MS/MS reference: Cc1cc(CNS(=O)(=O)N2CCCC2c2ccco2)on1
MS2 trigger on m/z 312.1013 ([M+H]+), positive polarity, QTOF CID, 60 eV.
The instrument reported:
Intense (above 30% of base peak) | 77.0392 [C6H5+] / 91.0547 [C7H7+] / 103.0547 [C8H7+]
Moderate (5-30%) | 96.0447 [C5H6NO+] / 79.0551 [C6H7+] / 81.0341 [C5H5O+] / 121.0652 [C8H9O+] / 93.0705 [C7H9+]
Faint (below 5%) | 84.0453 [C4H6NO+] / 111.0556 [C5H7N2O+] / 82.0294 [C4H4NO+] / 81.0705 [C6H9+] / 175.0175 [C5H7N2O3S+]
